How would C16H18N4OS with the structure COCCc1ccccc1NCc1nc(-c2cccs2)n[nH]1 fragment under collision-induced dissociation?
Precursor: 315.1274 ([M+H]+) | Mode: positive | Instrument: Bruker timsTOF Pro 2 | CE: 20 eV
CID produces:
# Intense, > 30 %
132.081 / 164.108 / 283.102 / 315.129
# Moderate, 5–30 %
118.066 / 119.073 / 120.081 / 152.028 / 152.107 / 164.028 / 166.044 / 285.101
